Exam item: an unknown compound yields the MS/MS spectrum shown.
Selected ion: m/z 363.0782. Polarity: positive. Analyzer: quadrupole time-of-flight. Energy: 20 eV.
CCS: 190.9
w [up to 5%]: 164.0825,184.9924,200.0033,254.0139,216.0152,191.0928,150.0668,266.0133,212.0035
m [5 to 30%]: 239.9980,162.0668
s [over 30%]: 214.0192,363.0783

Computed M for [M+H]+: 363.0782 - 1.0073 = 362.0709
Even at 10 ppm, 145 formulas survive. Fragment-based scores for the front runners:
C11H14N4O10 -0.2 ppm, 100%
C17H12F2N2O5 -1.4 ppm, 100%
C17H16Cl2N4O +2.2 ppm, 99%
On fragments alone C17H16Cl2N4O and C11H14N4O10 are a draw. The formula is C17H16Cl2N4O (+2.2 ppm, RDBE 11).
Candidate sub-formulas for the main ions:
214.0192 C10H10Cl2N+, loss of C7H7N3O
164.0825 C8H10N3O+, loss of C9H7Cl2N
162.0668 C8H8N3O+, loss of C9H9Cl2N
Suggested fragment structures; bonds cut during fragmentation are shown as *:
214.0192 *CN1CCc2cc(Cl)cc(Cl)c2C1
164.0825 *Cc1cc(-c2cnn(C)c2)no1
162.0668 *Cc1cc(-c2cnn(C)c2)no1
The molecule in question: 6,8-dichloro-2-{[3-(1-methyl-1H-pyrazol-4-yl)-1,2-oxazol-5-yl]methyl}-1,2,3,4-tetrahydroisoquinoline (C17H16Cl2N4O), SMILES Cn1cc(-c2cc(CN3CCc4cc(Cl)cc(Cl)c4C3)on2)cn1.
